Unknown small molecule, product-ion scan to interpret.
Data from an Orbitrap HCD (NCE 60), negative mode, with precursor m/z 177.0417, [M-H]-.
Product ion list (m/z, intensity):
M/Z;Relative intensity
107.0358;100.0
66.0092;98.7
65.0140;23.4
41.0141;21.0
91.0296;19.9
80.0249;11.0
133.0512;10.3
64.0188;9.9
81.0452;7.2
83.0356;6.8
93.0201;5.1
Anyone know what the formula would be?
C7H6N4O2
Suggested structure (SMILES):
Cc1nc2ncnn2cc1C(=O)O
